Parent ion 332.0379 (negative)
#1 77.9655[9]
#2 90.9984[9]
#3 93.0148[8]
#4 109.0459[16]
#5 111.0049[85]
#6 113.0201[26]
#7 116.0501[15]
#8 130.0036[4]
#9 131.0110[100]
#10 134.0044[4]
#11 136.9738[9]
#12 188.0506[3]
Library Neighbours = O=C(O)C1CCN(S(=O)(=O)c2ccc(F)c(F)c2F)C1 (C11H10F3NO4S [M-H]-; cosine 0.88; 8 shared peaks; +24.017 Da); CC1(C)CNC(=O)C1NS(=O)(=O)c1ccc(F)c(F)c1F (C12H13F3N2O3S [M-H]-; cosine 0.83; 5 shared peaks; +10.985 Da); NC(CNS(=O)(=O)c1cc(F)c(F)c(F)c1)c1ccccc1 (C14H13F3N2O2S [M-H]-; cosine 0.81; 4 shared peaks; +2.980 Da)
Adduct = [M-H]-
Neutral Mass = 333.0447
Formula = C14H11F4NO2S
Fragments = 131.0110 C6H2F3-; 116.0501 C8H6N-; 113.0201 C6H3F2-; 111.0049 C6HF2-; 109.0459 C7H6F-
Name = 2,3,4-trifluoro-N-[2-(2-fluorophenyl)ethyl]benzene-1-sulfonamide
Smiles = O=S(=O)(NCCc1ccccc1F)c1ccc(F)c(F)c1F
Instrument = Bruker timsTOF Pro 2
Collision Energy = 60 eV
Ccs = 165.8
